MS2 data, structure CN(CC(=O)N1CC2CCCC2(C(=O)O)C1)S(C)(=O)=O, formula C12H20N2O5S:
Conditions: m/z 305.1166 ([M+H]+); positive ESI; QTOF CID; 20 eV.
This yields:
| m/z | rel. int. |
|---|---|
| 110.0971 | 9 |
| 122.0277 | 38 |
| 188.0750 | 8 |
| 227.1393 | 16 |
| 259.1117 | 100 |
| 262.0746 | 25 |
| 287.1070 | 17 |
| 305.1173 | 78 |
